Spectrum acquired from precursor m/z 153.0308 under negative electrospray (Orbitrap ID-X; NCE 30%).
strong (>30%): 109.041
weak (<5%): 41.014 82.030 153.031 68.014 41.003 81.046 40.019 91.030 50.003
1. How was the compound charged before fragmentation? [M-H]-
2. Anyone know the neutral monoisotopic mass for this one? 154.0378
3. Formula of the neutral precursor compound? C6H6N2O3
4. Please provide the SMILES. Cc1cc(=O)c(C(=O)O)n[nH]1
